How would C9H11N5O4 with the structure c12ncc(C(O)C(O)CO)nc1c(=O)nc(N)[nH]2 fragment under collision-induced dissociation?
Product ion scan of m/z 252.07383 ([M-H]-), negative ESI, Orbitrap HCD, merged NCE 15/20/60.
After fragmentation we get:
strong (>30%): 192.05209
medium (5-30%): 92.02506 95.02479 119.03597 122.03565 147.03094 226.05835 252.07285
weak (<5%): 41.01416 66.00935 68.01372 120.02001 162.04154 190.03665
